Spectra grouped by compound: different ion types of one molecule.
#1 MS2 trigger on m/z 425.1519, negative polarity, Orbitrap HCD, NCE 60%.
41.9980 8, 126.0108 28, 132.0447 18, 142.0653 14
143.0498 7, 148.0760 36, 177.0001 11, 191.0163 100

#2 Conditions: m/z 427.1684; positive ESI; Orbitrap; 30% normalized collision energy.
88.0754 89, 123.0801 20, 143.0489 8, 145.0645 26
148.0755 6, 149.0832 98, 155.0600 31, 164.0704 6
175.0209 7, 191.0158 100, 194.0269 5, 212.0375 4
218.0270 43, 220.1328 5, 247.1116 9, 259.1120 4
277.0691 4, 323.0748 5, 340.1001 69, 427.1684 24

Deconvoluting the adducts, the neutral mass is 426.1592 from 425.1519 as [M-H]-; 426.1611 from 427.1684 as [M+H]+.
Provide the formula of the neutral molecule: C23H26N2O4S. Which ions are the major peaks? from the [M+H]+ precursor, 340.1001 C19H18NO3S+; 218.0270 C11H8NO2S+; 191.0158 C10H7O2S+; 149.0832 C9H11NO+; 88.0754 C4H10NO+. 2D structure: O(C)c1cccc(C(CNS(=O)(=O)c2cccc3ccccc23)N2CCOCC2)c1.
